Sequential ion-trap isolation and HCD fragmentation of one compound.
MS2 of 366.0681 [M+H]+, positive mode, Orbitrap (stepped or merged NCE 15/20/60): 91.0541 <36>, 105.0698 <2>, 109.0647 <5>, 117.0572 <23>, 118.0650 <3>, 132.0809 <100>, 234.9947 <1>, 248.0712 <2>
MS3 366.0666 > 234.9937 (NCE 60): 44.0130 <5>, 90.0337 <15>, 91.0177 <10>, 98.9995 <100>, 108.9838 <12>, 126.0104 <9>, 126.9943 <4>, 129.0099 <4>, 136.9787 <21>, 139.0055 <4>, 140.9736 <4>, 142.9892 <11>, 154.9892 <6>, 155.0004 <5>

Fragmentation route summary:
C16H17ClN3O3S+ -(C9H9N)-> C7H8ClN2O3S+
Q: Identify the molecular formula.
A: C16H16ClN3O3S
Q: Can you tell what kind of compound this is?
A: Benzenoids > Benzene and substituted derivatives > Benzenesulfonamides
Q: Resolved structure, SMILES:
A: CC1Cc2ccccc2N1NC(=O)c1ccc(Cl)c(S(N)(=O)=O)c1
Q: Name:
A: Indapamide
